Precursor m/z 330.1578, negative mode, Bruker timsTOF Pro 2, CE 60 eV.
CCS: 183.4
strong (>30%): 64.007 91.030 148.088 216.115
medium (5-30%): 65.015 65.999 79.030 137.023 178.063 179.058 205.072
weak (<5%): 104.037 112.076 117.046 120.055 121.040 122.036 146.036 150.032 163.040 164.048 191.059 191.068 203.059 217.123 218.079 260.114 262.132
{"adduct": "[M-H]-", "neutral_mass": "331.1644", "precursor_ion": "C16H20N5O3-", "fragments": "179.058 C7H7N4O2-; 148.088 C8H10N3-; 91.030 C5H3N2-", "formula": "C16H21N5O3", "rdbe": "9", "groups": "amide, aniline nitrogen, nitrile, piperidine, pyrimidine", "smiles": "Cn1c(NC2CCN(C(=O)C3CC3)CC2)c(C#N)c(=O)n(C)c1=O"}
